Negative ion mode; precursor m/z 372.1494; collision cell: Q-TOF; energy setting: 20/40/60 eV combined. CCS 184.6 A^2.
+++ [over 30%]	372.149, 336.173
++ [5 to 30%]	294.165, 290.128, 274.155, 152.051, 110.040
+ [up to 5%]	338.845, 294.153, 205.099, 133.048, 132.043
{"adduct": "[M+Cl]-", "neutral_mass": "337.1802", "candidate_formulas": "C17H24FN3O3 (-0.5 ppm), C12H25ClFN7O (+2.0 ppm), C12H27N5O4S (+4.8 ppm), C16H29ClFNO3 (-5.9 ppm); 29 CHNOPSFCl formulas within 10 ppm", "formula": "C17H24FN3O3", "fragments": "336.173 C17H23FN3O3-; 294.165 C15H21FN3O2-; 274.155 C15H20N3O2-; 152.051 C8H7FNO-; 110.040 C6H5FN-", "smiles": "CCC(CO)N1CCN(C(=O)c2cc(NC(C)=O)ccc2F)CC1"}
